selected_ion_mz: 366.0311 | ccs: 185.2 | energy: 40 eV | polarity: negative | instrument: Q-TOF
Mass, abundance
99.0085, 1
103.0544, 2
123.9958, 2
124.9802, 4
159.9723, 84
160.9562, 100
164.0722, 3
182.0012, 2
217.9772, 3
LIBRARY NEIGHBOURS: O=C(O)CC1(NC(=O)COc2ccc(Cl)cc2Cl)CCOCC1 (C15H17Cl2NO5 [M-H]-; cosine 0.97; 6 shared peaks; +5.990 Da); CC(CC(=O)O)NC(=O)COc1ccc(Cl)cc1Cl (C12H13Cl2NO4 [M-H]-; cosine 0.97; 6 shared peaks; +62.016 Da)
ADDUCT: [M-H]-
CANDIDATE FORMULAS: C17H15Cl2NO4 (+1.5 ppm), C13H7F6N3O3 (-2.1 ppm), C14H6FN9OS (-4.4 ppm), C23H10ClNO2 (-4.4 ppm), C13H19ClNO5PS (-7.2 ppm); 147 CHNOPSFCl formulas within 10 ppm
FORMULA: C17H15Cl2NO4
PRECURSOR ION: C17H14Cl2NO4-
FRAGMENTS: 160.9562 C6H3Cl2O-, 124.9802 C6H2ClO-
SMILES: c1c(Cl)ccc(OCC(=O)NC(CC(=O)O)c2ccccc2)c1Cl
NAME: 3-[2-(2,4-dichlorophenoxy)acetamido]-3-phenylpropanoic acid
